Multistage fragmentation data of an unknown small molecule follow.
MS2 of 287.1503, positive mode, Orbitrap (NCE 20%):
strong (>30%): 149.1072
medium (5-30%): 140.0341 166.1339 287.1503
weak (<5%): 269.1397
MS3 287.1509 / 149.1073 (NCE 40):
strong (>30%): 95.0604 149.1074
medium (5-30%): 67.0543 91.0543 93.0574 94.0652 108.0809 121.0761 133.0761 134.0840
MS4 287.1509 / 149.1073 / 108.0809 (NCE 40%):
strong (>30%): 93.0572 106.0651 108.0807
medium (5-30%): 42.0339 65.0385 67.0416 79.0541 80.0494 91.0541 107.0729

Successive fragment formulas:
C15H19N4O2+, minus C6H6N2O2 gives C9H13N2+, minus C2H3N gives C7H10N+
1. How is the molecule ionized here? [M+H]+
2. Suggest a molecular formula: C15H18N4O2
3. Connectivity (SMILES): C(=O)(c1ccc[nH]c1=O)N1CCCCC1c1ccnn1C
